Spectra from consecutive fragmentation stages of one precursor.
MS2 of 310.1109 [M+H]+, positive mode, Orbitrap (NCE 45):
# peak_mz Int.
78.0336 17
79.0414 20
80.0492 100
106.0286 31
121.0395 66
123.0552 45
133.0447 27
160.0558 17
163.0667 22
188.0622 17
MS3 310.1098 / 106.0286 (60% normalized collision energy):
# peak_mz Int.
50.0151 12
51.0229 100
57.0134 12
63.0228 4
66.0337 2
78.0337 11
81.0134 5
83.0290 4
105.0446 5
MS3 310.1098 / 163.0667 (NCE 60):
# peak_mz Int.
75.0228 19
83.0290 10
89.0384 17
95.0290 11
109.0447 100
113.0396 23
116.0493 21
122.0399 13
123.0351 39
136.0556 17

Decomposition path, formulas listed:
C16H13FN5O+, minus C10H9FN4 gives C6H4NO+
C16H13FN5O+, minus C7H5N3O gives C9H8FN2+
From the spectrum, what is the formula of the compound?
C16H12FN5O
What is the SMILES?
O=C(NN=Cc1cn[nH]c1-c1ccc(F)cc1)c1ccncc1
